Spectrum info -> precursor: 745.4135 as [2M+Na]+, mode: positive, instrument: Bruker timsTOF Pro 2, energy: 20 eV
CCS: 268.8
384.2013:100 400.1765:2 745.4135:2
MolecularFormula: C18H27N5O3
Deduce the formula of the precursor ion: C36H54N10NaO6+
